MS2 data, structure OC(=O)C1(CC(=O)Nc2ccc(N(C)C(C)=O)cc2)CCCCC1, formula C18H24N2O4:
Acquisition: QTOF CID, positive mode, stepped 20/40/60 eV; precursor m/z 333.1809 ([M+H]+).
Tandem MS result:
m=315.169 i=54 [C18H23N2O3+], m=287.175 i=100 [C17H23N2O2+], m=191.080 i=21 [C10H11N2O2+], m=165.102 i=34 [C9H13N2O+], m=163.085 i=28 [C9H11N2O+], m=121.077 i=87 [C7H9N2+], m=95.087 i=12 [C7H11+], m=81.071 i=12 [C6H9+]
Ion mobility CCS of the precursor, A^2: 217.0
